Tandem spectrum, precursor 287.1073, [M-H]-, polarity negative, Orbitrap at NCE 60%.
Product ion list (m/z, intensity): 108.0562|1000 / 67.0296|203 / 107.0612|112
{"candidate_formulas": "C15H17ClN4 (+1.4 ppm), C11H22ClFO5 (+2.1 ppm), C7H15F3N6O3 (-4.2 ppm); 19 CHNOPSFCl formulas within 5 ppm", "formula": "C15H17ClN4", "groups": "aniline nitrogen, benzene ring, pyrrolidine, pyrimidine, aryl chloride", "smiles": "Cc1nccc(NC2CCN(c3ccc(Cl)cc3)C2)n1"}
